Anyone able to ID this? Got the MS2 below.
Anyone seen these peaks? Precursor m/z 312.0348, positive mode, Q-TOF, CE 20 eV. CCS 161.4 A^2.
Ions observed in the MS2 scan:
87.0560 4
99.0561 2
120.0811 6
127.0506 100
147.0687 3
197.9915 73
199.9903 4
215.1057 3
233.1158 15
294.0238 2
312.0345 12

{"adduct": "[M+H]+", "formula": "C12H14BrN3O2", "name": "1-{2-[(2-bromo-5-methylphenyl)amino]acetyl}imidazolidin-2-one", "smiles": "Cc1ccc(Br)c(NCC(=O)N2CCNC2=O)c1"}
